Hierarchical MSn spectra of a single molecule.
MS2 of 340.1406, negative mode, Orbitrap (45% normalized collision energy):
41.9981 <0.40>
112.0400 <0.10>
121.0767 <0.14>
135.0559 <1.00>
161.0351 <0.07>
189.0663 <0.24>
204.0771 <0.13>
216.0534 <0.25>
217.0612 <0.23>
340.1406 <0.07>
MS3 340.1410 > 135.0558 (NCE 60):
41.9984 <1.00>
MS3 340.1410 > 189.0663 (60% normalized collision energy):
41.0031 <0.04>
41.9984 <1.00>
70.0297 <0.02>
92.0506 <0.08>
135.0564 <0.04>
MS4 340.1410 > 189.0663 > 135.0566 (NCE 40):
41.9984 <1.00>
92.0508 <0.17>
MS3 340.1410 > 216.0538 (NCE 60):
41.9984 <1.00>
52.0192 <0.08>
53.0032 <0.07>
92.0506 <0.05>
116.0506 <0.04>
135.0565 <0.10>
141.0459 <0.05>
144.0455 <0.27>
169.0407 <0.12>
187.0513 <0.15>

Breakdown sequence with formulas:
C17H18N5O3- -(C10H11N3O2)-> C7H7N2O-
C17H18N5O3- -(C7H9N3O)-> C10H9N2O2- -(C3H2O)-> C7H7N2O-
ADDUCT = [M-H]-
FORMULA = C17H19N5O3
SMILES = c1(C2C(C(=O)Nc3cccc(C(N)=O)c3)CC(=O)N2C)ccnn1C
